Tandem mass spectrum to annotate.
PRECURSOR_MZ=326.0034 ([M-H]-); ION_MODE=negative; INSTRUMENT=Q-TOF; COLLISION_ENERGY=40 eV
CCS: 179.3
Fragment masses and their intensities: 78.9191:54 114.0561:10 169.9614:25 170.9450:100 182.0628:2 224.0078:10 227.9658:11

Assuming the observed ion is [M-H]-, M is 326.0034 + 1.0073 = 327.0107 Da.
Allowing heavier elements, C13H14BrNO4 fits at +0.2 ppm (RDBE 7).
My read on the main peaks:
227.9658 C8H7BrNO2-, loss of C5H6O2
224.0078 C10H11BrN-, loss of C3H2O4
170.9450 C6H4BrO-, loss of C7H9NO3
114.0561 C5H8NO2-, loss of C8H5BrO2
78.9191 Br-, loss of C13H13NO4; bromide
Proposed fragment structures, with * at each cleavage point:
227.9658 *N(*)C(=O)COc1cccc(Br)c1
170.9450 *Oc1cccc(Br)c1
114.0561 *N1CCC(C(=O)O)C1
Result: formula C13H14BrNO4, SMILES O=C(O)C1CCN(C(=O)COc2cccc(Br)c2)C1
